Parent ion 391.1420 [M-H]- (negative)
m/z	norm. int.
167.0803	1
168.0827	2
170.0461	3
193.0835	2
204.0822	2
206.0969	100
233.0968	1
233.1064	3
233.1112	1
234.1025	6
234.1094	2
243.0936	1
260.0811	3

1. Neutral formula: C21H20N4O4
2. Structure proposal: Cc1c(C(=O)N2CCOCC2C(=O)O)nnn1-c1ccc(-c2ccccc2)cc1
3. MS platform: Bruker timsTOF Pro 2
4. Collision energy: 40 eV
5. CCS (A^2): 209.5
